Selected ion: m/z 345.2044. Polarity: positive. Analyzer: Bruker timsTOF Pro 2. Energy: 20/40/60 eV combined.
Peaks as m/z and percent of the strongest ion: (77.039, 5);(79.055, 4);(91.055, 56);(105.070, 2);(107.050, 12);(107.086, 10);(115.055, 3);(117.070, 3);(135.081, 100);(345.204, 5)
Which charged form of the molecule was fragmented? [M+H]+. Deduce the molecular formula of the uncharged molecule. C17H24N6O2. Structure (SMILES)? n1(CC(=O)N2CCN(Cc3ccccc3OCC)CC2C)cnnn1.
